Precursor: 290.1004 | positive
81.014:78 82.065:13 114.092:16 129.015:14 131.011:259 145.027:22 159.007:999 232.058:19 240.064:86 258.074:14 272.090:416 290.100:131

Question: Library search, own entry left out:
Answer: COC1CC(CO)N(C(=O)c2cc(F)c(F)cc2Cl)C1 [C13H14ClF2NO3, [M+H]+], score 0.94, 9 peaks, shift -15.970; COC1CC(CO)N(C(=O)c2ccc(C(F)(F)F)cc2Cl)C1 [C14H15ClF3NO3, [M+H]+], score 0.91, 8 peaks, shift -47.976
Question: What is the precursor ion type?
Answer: [M+H]+
Question: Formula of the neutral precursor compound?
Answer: C13H14F3NO3
Question: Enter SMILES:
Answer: c1(F)c(F)ccc(C(=O)N2CC(OC)CC2CO)c1F
Question: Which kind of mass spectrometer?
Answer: Bruker timsTOF Pro 2
Question: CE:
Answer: 20/40/60 eV combined
Question: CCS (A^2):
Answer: 157.8
